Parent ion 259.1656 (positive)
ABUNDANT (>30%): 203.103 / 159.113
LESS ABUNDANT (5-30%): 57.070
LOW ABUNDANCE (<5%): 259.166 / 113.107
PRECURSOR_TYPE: [M+H]+
Exact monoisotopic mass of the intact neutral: 258.1580
So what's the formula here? C12H22N2O4
Ion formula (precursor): C12H23N2O4+
Major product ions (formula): 203.103 C8H15N2O4+, 159.113 C7H15N2O2+, 113.107 C6H13N2+, 57.070 C4H9+
Substructure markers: 57.070 = butyl cation
Enter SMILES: CC(C(=O)O)N1CCN(C(=O)OC(C)(C)C)CC1
Instrument: Orbitrap ID-X
CE: NCE 15%
